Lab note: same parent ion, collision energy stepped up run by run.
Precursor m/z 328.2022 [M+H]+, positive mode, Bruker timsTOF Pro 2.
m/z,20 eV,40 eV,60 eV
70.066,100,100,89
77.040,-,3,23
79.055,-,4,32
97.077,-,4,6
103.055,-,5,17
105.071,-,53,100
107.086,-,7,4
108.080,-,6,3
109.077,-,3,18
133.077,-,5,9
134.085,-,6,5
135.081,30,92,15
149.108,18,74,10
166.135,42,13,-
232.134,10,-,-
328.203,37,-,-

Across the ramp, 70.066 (C4H8N+) is the base peak at the low end and 105.071 (C8H9+) at the high end.
{"formula": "C19H25N3O2", "smiles": "COc1ccc(C)cc1CC(=O)N1CCCC1c1c(C)n[nH]c1C"}
